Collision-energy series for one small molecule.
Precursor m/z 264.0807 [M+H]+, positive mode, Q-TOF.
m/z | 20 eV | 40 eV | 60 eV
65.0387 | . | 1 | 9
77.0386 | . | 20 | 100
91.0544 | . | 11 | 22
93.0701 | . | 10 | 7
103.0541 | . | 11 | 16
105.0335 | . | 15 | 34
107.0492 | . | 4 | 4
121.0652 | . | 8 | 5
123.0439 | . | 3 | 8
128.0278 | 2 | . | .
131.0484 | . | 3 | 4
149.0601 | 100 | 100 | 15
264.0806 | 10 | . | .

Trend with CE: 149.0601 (C9H9O2+) dominant early, 77.0386 (C6H5+) dominant late.
fragments: 149.0601 C9H9O2+; 105.0335 C7H5O+; 103.0541 C8H7+; 91.0544 C7H7+; 77.0386 C6H5+
formula: C12H13N3O2S
smiles: Cc1nsc(NCc2cccc3c2OCCO3)n1
